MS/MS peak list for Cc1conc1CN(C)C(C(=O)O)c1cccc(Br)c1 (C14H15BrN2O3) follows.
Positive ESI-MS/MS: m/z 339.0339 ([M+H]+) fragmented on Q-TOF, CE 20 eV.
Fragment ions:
strong (>30%): 293.029 [C13H14BrN2O+]
medium (5-30%): 127.087 [C6H11N2O+] 255.997 [C10H11BrNO2+] 339.034 [C14H16BrN2O3+]
weak (<5%): 134.037 [C8H6O2+] 212.955 [C8H6BrO2+]
CCS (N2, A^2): 167.6
